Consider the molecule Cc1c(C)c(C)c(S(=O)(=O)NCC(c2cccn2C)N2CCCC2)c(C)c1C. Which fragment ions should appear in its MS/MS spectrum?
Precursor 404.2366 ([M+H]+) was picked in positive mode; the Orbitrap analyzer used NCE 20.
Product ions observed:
121.0757   30 = C7H9N2+
122.0834   100 = C7H10N2+
165.1272   2
185.0379   2 = C7H9N2O2S+
333.1637   24 = C18H25N2O2S+
